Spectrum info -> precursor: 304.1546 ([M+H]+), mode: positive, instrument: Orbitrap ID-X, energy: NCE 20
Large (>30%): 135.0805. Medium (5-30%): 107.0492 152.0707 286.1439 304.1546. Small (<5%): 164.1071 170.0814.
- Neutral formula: C17H21NO4
- Give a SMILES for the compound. CC(Cc1ccc(O)cc1)NCC(O)c1cc(O)cc(O)c1
- Structure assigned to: fenoterol
